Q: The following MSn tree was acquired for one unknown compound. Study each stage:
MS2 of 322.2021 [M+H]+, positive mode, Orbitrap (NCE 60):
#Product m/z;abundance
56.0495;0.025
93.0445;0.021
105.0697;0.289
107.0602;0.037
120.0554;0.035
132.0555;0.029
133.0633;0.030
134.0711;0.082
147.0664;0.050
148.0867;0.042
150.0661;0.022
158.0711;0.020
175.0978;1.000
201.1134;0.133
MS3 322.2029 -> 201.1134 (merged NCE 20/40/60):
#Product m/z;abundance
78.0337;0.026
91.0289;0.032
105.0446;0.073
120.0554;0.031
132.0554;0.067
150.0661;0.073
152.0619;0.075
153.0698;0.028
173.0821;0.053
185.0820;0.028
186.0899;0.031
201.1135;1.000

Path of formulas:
C19H24N5+ -(C8H11N)-> C11H13N4+
What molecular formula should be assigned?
C19H23N5
Report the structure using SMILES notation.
Cc1cc2c(N3CCN(CCc4ccccc4)CC3)nccn2n1
